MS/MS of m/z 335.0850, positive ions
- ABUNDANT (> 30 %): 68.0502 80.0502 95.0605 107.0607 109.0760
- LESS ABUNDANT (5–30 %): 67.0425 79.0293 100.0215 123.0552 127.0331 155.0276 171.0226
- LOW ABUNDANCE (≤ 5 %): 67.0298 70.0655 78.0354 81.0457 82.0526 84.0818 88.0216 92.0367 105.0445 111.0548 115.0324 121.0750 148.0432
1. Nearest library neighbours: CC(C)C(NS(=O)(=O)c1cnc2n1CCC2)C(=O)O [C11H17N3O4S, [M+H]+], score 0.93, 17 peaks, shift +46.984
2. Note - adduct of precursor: [M+H]+
3. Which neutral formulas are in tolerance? C11H18N4O4S2 (+2.3 ppm), C11H11ClN10O (-8.6 ppm), C13H14ClF3N4O (-9.3 ppm); 99 CHNOPSFCl formulas within 10 ppm
4. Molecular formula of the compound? C11H18N4O4S2
5. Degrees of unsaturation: 5
6. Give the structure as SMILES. O=S(=O)(NCCN1CCCS1(=O)=O)c1cnc2n1CCC2
7. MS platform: Bruker timsTOF Pro 2
8. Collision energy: 60 eV
